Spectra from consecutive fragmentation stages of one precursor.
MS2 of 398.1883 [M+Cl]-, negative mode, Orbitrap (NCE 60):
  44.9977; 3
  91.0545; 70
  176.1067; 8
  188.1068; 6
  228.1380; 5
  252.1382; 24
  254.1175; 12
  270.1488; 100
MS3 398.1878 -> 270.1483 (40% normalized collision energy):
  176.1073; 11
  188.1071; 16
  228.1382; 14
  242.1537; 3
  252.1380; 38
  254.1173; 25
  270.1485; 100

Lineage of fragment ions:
C24H29ClNO2- -(C7H9Cl)-> C17H20NO2-
{"formula": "C24H29NO2", "class": "Quinolines and derivatives / Benzoquinolines", "smiles": "CC1(C)CC(=O)C2=C(C1)NC1=C(C(=O)CC(C)(C)C1)C2Cc1ccccc1"}
